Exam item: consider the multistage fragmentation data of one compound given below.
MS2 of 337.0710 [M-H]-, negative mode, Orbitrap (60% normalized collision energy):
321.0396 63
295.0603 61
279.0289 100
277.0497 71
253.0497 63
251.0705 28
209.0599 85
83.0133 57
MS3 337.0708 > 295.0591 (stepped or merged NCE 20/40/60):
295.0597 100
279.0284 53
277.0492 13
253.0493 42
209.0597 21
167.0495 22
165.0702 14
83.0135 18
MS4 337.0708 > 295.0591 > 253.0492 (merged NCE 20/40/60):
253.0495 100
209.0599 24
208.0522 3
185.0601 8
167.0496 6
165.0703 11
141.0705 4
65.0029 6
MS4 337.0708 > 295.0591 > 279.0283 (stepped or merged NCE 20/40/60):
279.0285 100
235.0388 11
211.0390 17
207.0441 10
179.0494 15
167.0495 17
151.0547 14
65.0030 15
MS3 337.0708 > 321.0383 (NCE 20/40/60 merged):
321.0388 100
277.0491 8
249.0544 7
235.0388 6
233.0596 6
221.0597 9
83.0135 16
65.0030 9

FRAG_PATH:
C19H13O6- -(C2H2O)-> C17H11O5- -(C2H2O)-> C15H9O4-
C19H13O6- -(C2H2O)-> C17H11O5- -(CH4)-> C16H7O5-
C19H13O6- -(CH4)-> C18H9O6-
formula: C19H14O6
class: Phenylpropanoids and polyketides > Neoflavonoids > Neoflavones
name: 6,8-diacetyl-5,7-dihydroxy-4-phenyl-2H-chromen-2-one
smiles: c1(C(C)=O)c(O)c(C(C)=O)c(O)c2c(-c3ccccc3)cc(=O)oc12
